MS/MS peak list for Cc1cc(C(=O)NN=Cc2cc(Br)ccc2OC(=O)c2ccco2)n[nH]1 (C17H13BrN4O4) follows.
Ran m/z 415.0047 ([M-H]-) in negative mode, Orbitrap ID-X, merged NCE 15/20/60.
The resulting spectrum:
41.9980 : 17 CNO-
67.0183 : 3 C4H3O-
78.0343 : 5
78.9182 : 37 Br-
81.0450 : 13 C4H5N2-
106.0403 : 100 C5H4N3-
110.0239 : 5
111.0078 : 4 C5H3O3-
195.9391 : 16
210.9390 : 2 C8H4BrO2-
218.0553 : 4
278.9642 : 9
288.9597 : 5
302.9865 : 3 C12H8BrN4O-
306.9702 : 63 C12H8BrN2O3-
371.0126 : 7 C16H12BrN4O2-
415.0024 : 7 C17H12BrN4O4-
